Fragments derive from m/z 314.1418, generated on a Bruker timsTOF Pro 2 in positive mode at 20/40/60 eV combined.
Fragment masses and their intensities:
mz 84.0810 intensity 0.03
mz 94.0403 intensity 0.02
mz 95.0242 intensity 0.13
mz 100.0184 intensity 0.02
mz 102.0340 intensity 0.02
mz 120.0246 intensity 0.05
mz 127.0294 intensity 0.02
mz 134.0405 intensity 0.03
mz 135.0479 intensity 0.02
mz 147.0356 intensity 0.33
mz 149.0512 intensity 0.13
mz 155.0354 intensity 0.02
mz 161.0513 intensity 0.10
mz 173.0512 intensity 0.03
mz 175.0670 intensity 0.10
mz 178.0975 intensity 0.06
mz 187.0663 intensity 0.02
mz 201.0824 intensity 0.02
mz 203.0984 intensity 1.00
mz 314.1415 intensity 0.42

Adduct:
[M+H]+
Neutral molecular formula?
C16H16FN5O
Functional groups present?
amide; aniline nitrogen; nitrile; benzene ring; piperidine; pyrazole; aryl fluoride
Putative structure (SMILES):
c1(F)cc(C#N)ccc1N1CCCC(NC(=O)c2cc[nH]n2)C1
